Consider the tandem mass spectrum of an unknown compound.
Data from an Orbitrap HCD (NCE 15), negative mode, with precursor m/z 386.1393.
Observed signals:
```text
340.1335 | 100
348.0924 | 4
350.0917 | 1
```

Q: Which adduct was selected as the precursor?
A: [M+HCOO]-
Q: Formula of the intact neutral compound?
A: C15H23N3O4S
Q: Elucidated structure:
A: CC(=O)Nc1ccc(S(=O)(=O)NCCCN2CCOCC2)cc1
